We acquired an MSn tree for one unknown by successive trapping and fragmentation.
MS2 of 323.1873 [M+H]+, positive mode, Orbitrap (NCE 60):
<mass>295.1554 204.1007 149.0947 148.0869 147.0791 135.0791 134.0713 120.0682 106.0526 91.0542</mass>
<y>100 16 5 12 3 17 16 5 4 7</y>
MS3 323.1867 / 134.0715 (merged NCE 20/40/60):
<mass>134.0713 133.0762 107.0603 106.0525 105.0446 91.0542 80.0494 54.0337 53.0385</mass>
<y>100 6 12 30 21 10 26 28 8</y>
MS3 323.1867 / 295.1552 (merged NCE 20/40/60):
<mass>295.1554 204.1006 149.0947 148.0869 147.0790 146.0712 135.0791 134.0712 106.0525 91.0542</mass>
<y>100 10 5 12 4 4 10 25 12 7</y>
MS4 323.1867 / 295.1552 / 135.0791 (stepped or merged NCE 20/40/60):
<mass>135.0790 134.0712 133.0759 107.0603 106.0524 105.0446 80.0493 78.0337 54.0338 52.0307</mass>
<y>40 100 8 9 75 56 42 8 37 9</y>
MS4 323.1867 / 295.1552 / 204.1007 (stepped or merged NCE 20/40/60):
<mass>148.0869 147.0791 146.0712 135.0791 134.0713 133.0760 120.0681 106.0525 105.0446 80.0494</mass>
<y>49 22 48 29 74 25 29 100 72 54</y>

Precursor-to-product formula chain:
C19H23N4O+, minus C12H15NO gives C7H8N3+
C19H23N4O+, minus C2H4 gives C17H19N4O+, minus C10H10NO gives C7H9N3+
C19H23N4O+, minus C2H4 gives C17H19N4O+, minus C7H7 gives C10H12N4O+
- Candidate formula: C19H22N4O
- Give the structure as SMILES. c1cccc(CN2CCN(c3cc(C4CCC4)ncn3)CC2=O)c1
